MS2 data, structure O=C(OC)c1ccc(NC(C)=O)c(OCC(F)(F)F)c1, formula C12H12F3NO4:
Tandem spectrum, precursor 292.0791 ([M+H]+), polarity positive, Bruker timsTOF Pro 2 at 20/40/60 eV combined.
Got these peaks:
79.0424; 2%
80.0503; 5%
106.0657; 4%
107.0371; 5%
107.0735; 4% = C7H9N+
108.0451; 8%
123.0682; 2% = C7H9NO+
135.0321; 9%
136.0396; 17% = C7H6NO2+
138.0552; 2% = C7H8NO2+
166.0503; 3% = C8H8NO3+
167.0582; 8% = C8H9NO3+
191.0559; 5% = C8H8F3NO+
206.0793; 4% = C9H11F3NO+
218.0429; 23% = C9H7F3NO2+
250.0698; 100% = C10H11F3NO3+
292.0800; 5% = C12H13F3NO4+
CCS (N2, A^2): 161.1
